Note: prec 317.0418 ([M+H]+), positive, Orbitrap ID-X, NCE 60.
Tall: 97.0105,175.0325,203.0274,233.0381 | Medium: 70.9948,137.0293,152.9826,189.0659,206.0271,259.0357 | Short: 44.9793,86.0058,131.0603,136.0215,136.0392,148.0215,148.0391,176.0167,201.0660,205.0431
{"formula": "C15H12N2O2S2", "smiles": "c1cc(Cc2csc(Nc3ccc4c(c3)OCO4)n2)cs1"}
